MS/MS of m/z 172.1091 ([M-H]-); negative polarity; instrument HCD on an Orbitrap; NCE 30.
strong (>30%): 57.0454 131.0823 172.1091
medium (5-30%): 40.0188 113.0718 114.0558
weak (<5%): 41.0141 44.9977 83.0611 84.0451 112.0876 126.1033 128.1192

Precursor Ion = C7H14N3O2-
Neutral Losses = CH2O2 (formic acid (or H2O + CO)) to 126.1033
Formula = C7H15N3O2
Name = N5-(1-Iminoethyl)ornithine
Smiles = C(CCN=C(C)N)C(N)C(=O)O
